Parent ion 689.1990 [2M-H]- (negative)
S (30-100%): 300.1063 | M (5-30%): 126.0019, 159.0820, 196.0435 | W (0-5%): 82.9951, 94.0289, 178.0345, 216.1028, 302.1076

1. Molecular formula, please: C18H19NO4S
2. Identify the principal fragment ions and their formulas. 300.1063 C17H18NO2S-, 216.1028 C13H14NO2-, 196.0435 C9H10NO2S-, 159.0820 C11H11O-, 126.0019 C5H4NOS-
3. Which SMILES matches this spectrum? O=C(O)c1csc(C(=O)NCC2(CO)CCC2c2ccccc2)c1
4. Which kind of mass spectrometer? Bruker timsTOF Pro 2
5. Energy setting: 60 eV
6. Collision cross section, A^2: 268.5
